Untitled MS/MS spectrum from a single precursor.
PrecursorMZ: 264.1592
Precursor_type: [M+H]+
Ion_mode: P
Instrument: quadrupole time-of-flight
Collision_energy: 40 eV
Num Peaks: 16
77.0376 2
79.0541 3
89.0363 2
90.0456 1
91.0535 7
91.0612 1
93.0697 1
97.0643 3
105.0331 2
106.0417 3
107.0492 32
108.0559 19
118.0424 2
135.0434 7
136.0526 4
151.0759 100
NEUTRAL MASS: 263.1521
FRAGMENTS: 151.0759 C9H11O2+; 135.0434 C8H7O2+; 108.0559 C7H8O+; 107.0492 C7H7O+; 91.0535 C7H7+
DIAGNOSTIC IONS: 107.0492 = hydroxybenzyl, 91.0535 = benzyl/tropylium, 77.0376 = phenyl
FORMULA: C15H21NO3
SMILES: COc1ccc(CNC(=O)C2CC2(C)C)cc1OC
